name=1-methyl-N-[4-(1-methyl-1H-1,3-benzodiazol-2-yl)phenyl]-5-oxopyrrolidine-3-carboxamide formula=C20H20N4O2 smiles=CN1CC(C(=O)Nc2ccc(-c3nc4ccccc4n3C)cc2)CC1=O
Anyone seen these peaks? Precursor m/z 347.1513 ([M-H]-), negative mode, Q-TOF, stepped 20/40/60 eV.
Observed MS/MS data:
BIG PEAKS (above 30% of base peak): m/z 207.0807, 347.1515 [C20H19N4O2-]
MID-SIZE PEAKS (5-30%): m/z 180.0691 [C12H8N2-], 222.1033 [C14H12N3-]
SMALL PEAKS (below 5%): m/z 112.0400 [C5H6NO2-], 234.0668 [C14H8N3O-]
